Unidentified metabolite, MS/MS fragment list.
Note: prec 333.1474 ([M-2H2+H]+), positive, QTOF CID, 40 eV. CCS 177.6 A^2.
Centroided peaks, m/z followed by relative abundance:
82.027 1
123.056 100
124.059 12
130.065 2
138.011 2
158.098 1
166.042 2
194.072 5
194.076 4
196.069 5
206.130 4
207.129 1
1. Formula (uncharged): C18H20N6O
2. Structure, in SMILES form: CC1CN(Cc2ccccc2)CCN1C(=O)c1cnc2[nH]nnc2c1
